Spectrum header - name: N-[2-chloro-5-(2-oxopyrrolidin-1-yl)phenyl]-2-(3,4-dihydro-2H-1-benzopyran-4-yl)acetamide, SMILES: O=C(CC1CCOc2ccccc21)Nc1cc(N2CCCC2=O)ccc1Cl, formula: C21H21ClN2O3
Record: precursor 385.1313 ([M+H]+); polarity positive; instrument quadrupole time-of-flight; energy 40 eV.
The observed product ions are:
<peaks>
77.039/2 C6H5+
79.056/3 C6H7+
103.055/4 C8H7+
105.071/32 C8H9+
131.050/3 C9H7O+
133.065/91 C9H9O+
176.095/11 C10H12N2O+
193.054/3 C10H10ClN2+
211.064/100 C10H12ClN2O+
</peaks>
Collision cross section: 183.4
